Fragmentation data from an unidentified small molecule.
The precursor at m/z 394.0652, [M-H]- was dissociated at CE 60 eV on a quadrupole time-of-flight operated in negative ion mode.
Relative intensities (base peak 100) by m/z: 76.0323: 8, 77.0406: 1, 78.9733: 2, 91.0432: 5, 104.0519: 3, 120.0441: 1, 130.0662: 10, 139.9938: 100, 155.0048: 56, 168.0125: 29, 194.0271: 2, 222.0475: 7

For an [M-H]- ion, the uncharged species has mass 394.0652 + 1.0073 = 395.0725 Da.
Mass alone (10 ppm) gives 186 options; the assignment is C15H17N5O4S2, error +0.7 ppm, RDBE 10.
Product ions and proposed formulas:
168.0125 C7H6NO2S-, loss of C8H10N4O2S
139.9938 C4H2N3OS-, loss of C11H14N2O3S
76.0323 C6H4-, loss of C9H12N5O4S2
Fragments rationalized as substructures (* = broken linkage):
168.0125 *CNS(=O)(=O)c1ccc(*)cc1
76.0323 *c1ccc(*)cc1
ID: CC(C#N)CNS(=O)(=O)c1ccc(S(=O)(=O)N2CCn3nccc32)cc1  FORMULA: C15H17N5O4S2
